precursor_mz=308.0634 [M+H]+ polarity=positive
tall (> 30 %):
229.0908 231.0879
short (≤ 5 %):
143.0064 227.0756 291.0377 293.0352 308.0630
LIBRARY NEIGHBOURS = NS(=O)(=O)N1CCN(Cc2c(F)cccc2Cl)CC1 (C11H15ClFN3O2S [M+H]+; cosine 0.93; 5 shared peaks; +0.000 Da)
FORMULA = C11H15ClFN3O2S
PRECURSOR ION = C11H16ClFN3O2S+
SMILES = c1(CN2CCN(S(N)(=O)=O)CC2)cc(F)ccc1Cl
INSTRUMENT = Bruker timsTOF Pro 2
COLLISION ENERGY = 20 eV
CCS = 163.2
